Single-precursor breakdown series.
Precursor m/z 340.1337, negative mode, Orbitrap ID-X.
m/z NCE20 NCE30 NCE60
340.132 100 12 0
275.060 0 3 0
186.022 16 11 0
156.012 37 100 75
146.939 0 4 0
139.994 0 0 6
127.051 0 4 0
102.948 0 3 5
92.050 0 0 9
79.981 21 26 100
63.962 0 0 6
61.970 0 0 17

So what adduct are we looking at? [M-H]-
Main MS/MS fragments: 156.012 C6H6NO2S-, 79.981 H2NO2S-, 61.970 NOS-
What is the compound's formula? C15H23N3O4S
So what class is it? Benzenesulfonamides
Which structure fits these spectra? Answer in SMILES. CCN1CCCC1CNC(=O)c1cc(S(N)(=O)=O)ccc1OC
What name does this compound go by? Levosulpiride
